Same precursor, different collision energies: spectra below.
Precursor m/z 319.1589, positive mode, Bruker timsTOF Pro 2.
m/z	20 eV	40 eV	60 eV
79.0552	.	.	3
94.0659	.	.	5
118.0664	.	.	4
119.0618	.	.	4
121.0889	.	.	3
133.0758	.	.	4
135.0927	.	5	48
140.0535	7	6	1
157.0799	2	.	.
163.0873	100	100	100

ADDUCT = [M+H]+
FORMULA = C16H22N4OS
SMILES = c1c(C)nc(C)c(NC(=O)NC(CC)c2nc(C)cs2)c1C
